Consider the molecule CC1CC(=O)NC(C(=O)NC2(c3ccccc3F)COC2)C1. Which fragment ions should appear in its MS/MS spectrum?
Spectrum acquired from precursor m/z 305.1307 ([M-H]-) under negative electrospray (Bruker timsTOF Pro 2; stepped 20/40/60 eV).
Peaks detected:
strong (>30%): 144.0460 228.1023
medium (5-30%): 108.0460 117.0354 118.0300 255.1172
